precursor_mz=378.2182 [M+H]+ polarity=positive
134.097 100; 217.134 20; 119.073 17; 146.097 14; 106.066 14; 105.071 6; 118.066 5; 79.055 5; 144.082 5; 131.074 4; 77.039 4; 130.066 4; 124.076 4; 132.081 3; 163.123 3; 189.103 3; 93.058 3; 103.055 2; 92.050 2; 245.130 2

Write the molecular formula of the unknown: C23H27N3O2. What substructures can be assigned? amide, lactam, benzene ring, pyridine, pyrrolidine. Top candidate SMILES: C1C(=O)N(c2cccc(CC)c2)CC1C(=O)N1CCC(Cc2ccncc2)C1. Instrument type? Bruker timsTOF Pro 2. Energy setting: 60 eV. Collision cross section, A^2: 188.2.
